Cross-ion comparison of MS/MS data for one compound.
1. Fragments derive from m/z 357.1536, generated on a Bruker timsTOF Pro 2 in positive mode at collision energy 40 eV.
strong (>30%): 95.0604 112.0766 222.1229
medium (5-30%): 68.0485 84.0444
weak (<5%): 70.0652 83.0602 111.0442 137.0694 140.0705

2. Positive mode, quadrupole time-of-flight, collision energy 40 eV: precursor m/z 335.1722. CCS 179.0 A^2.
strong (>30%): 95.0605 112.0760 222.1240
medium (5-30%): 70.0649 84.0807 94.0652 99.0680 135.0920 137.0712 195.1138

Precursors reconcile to 334.1644 from 357.1536 as [M+Na]+, 334.1649 from 335.1722 as [M+H]+.
FORMULA: C16H22N4O4
FRAGMENTS: from the [M+Na]+ precursor, 222.1229 C11H16N3O2+; 112.0766 C6H10NO+; 95.0604 C5H7N2+; 84.0444 C4H6NO+; 68.0485 C4H6N+
SMILES: COCc1cc(CN2CC(C)OC(c3nc(C4CC4)no3)C2)no1
